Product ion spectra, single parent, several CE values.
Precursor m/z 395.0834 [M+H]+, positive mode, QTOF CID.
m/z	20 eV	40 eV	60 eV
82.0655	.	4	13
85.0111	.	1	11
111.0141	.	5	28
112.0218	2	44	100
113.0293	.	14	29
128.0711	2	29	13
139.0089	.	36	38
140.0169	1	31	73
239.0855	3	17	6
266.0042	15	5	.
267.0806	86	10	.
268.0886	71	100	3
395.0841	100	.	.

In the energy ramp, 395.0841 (C18H20ClN2O4S+) starts as the base peak and 112.0218 (C5H6NS+) ends as it.
Fragments	267.0806 C12H15N2O3S+; 266.0042 C12H9ClNO2S+; 239.0855 C11H15N2O2S+; 140.0169 C6H6NOS+; 128.0711 C6H10NO2+; 113.0293 C5H7NS+; 112.0218 C5H6NS+; 111.0141 C5H5NS+
Formula	C18H19ClN2O4S
Name	1-{2-[(4-chlorophenoxy)methyl]-4-methyl-1,3-thiazole-5-carbonyl}-3-methylpyrrolidine-3-carboxylic acid
Smiles	Cc1nc(COc2ccc(Cl)cc2)sc1C(=O)N1CCC(C)(C(=O)O)C1
